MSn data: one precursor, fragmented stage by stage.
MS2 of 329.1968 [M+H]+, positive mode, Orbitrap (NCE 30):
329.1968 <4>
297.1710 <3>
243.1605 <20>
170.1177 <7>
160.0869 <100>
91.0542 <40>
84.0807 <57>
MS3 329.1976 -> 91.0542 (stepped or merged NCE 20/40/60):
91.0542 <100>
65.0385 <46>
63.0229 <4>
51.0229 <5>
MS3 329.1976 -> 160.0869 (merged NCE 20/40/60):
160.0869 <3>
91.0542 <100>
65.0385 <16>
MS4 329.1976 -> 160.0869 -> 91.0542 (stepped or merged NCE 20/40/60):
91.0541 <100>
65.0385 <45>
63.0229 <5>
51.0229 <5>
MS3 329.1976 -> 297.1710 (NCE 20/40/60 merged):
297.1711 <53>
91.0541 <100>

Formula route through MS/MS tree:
C18H25N4O2+ -(C11H18N4O2)-> C7H7+
C18H25N4O2+ -(C9H15NO2)-> C9H10N3+ -(C2H3N3)-> C7H7+
C18H25N4O2+ -(CH4O)-> C17H21N4O+
FORMULA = C18H24N4O2
SMILES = COCCC(=O)N1CCCCC1c1nncn1Cc1ccccc1
NAME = 1-[2-(4-BENZYL-4H-1,2,4-TRIAZOL-3-YL)PIPERIDIN-1-YL]-3-METHOXYPROPAN-1-ONE
